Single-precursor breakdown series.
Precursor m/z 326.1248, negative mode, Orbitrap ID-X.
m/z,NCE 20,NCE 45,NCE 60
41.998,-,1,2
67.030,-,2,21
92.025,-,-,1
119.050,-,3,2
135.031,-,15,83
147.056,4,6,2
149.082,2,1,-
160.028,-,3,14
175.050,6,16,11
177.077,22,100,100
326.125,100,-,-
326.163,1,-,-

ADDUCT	[M-H]-
FRAGMENTS	160.028 C8H4N2O2-, 67.030 C3H3N2-
FORMULA	C16H17N5O3
SMILES	COc1cccc(-c2nnc(NC(=O)c3ccnn3C(C)C)o2)c1
